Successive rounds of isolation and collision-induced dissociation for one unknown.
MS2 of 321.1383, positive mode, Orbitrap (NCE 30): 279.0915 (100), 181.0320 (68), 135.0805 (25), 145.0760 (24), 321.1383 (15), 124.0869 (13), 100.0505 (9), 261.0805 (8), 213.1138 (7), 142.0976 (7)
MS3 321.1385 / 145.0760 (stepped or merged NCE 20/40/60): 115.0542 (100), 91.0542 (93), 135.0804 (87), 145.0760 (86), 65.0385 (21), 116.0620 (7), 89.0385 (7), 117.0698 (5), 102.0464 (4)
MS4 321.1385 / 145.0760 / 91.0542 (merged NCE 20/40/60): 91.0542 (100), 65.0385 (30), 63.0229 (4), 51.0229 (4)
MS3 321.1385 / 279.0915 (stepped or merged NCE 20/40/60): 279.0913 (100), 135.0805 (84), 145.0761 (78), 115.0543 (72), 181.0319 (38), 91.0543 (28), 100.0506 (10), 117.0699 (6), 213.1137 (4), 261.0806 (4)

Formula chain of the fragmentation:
C15H21N4O2S+, minus C3H6 gives C12H15N4O2S+
Ionized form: [M+H]+. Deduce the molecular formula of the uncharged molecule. C15H20N4O2S. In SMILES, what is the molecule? CC(C)n1ncnc1CNS(=O)(=O)c1ccc2c(c1)CCC2.
